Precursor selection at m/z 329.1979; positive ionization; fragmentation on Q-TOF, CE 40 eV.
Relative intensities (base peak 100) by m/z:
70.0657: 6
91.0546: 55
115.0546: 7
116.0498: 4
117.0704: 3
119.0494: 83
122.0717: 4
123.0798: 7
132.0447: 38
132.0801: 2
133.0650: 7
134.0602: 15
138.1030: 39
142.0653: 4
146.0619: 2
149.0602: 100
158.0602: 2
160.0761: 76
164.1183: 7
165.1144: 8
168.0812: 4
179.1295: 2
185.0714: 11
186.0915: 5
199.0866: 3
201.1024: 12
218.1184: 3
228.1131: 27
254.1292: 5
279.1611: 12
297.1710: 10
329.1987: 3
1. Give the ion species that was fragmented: [M+H]+
2. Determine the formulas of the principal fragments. 279.1611 C17H19N4+, 160.0761 C10H10NO+, 149.0602 C9H9O2+, 138.1030 C7H12N3+, 134.0602 C8H8NO+, 132.0447 C8H6NO+, 119.0494 C8H7O+, 91.0546 C7H7+
3. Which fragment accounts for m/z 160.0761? C10H10NO+
4. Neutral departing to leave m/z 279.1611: CH6O2
5. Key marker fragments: 91.0546 = benzyl/tropylium
6. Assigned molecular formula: C18H24N4O2
7. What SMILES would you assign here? COCc1ccccc1C(=O)N1CCn2c(C(C)C)nnc2C1C
8. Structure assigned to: 7-[2-(methoxymethyl)benzoyl]-8-methyl-3-(propan-2-yl)-5H,6H,7H,8H-[1,2,4]triazolo[4,3-a]pyrazine
